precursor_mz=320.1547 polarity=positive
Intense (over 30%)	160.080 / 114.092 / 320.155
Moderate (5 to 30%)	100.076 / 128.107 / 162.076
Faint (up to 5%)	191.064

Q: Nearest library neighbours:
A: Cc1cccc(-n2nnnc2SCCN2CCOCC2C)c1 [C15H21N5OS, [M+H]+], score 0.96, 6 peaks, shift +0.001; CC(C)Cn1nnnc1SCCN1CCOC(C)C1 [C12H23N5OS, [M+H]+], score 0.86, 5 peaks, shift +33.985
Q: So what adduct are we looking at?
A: [M+H]+
Q: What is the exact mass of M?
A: 319.1467
Q: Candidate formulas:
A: C16H27Cl2NO (+1.4 ppm), C10H16F3N9 (-2.0 ppm), C9H20F3N5O4 (+2.1 ppm), C15H21N5OS (+2.3 ppm), C16H22N3O2P (+7.7 ppm); 32 CHNOPSFCl formulas within 10 ppm
Q: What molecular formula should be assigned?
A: C15H21N5OS
Q: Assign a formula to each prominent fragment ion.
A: 160.080 C7H14NOS+; 114.092 C6H12NO+; 100.076 C5H10NO+
Q: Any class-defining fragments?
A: 100.076 = methylene-morpholinium
Q: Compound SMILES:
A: Cc1ccc(-n2nnnc2SCCN2CCOC(C)C2)cc1
Q: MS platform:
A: Bruker timsTOF Pro 2
Q: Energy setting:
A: 20 eV
Q: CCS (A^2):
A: 176.3
